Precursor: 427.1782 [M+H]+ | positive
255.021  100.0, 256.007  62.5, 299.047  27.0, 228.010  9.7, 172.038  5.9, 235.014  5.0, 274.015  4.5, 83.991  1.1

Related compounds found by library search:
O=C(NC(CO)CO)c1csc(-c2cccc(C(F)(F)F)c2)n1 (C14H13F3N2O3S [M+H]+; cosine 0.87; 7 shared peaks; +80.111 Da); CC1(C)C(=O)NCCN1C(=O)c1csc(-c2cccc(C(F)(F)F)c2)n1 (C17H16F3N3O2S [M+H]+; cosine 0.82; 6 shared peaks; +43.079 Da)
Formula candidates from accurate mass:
C20H25F3N4OS (+1.9 ppm), C14H25ClF6N6 (-5.7 ppm), C12H26F4N6O4S (+8.6 ppm); 172 CHNOPSFCl formulas within 10 ppm
Identify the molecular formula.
C20H25F3N4OS
Can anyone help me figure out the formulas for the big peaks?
299.047 C13H10F3N2OS+, 255.021 C11H6F3N2S+, 235.014 C11H5F2N2S+, 228.010 C10H5F3NS+
Groups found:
amide, tertiary amine, benzene ring, piperazine, thiazole, trifluoromethyl
Resolved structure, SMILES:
C1N(CCNC(=O)c2csc(-c3cccc(C(F)(F)F)c3)n2)CCN(C)C1(C)C
Name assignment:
2-[3-(trifluoromethyl)phenyl]-N-[2-(3,3,4-trimethylpiperazin-1-yl)ethyl]-1,3-thiazole-4-carboxamide
Which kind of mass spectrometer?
Bruker timsTOF Pro 2
Energy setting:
60 eV
Collision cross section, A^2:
206.7
